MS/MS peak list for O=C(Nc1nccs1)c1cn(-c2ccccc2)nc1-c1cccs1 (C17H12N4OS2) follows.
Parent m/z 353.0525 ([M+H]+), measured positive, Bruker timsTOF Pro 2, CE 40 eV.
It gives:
mz,intensity,formula
253.044,999,C14H9N2OS+
104.050,87,
197.043,83,
255.041,69,
150.001,67,
225.048,28,C13H9N2S+
77.039,24,C6H5+
122.006,21,
